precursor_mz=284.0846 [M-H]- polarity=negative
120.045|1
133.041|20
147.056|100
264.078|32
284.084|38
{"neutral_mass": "285.0914", "candidate_formulas": "C9H20ClN3O3S (+1.7 ppm), C15H12FN3O2 (+1.8 ppm), C15H15N3OS (-6.0 ppm), C10H15N5O3S (+8.1 ppm); 30 CHNOPSFCl formulas within 10 ppm", "formula": "C15H12FN3O2", "fragments": "264.078 C15H10N3O2-, 147.056 C8H7N2O-, 133.041 C7H5N2O-", "groups": "amide, nitrile, benzene ring, pyridine, aryl fluoride", "smiles": "Cc1ccn(CC(=O)Nc2ccccc2F)c(=O)c1C#N", "instrument": "Bruker timsTOF Pro 2", "collision_energy": "20 eV", "ccs": "166.8"}
